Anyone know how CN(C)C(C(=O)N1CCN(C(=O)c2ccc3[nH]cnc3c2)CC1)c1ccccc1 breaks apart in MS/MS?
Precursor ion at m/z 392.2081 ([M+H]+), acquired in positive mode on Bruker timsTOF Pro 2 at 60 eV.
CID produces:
91.055 -> I=74 [C7H7+]
117.045 -> I=132 [C7H5N2+]
118.066 -> I=64 [C8H8N+]
134.097 -> I=1000 [C9H12N+]
145.041 -> I=281 [C8H5N2O+]
CCS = 196.1
